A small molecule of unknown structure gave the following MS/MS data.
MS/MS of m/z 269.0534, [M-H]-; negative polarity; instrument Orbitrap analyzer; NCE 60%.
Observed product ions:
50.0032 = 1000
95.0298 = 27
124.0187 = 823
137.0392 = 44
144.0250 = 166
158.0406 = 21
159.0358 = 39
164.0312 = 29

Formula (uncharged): C12H9F3N2O2. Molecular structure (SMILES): n1c(C)c(C(=O)O)c(C(F)F)n1-c1cccc(F)c1. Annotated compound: 5-(difluoromethyl)-1-(3-fluorophenyl)-3-methyl-1H-pyrazole-4-carboxylic acid.
